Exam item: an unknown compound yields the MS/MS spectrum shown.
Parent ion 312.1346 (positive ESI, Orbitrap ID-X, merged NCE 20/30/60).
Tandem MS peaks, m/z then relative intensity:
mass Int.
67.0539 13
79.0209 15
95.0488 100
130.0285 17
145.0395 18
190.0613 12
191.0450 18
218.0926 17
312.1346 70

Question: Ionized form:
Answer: [M+H]+
Question: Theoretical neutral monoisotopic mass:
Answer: 311.1270
Question: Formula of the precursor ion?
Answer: C17H18N3O3+
Question: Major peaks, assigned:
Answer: 218.0926 C11H12N3O2+; 145.0395 C8H5N2O+; 130.0285 C8H4NO+; 95.0488 C6H7O+; 67.0539 C5H7+
Question: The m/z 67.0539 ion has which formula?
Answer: C5H7+
Question: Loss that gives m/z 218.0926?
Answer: C6H6O
Question: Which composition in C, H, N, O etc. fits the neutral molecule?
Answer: C17H17N3O3
Question: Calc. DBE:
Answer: 11
Question: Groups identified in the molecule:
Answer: amide; benzene ring; furan
Question: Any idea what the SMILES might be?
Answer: CCn1nc(C(=O)NC(C)c2ccco2)c2ccccc2c1=O
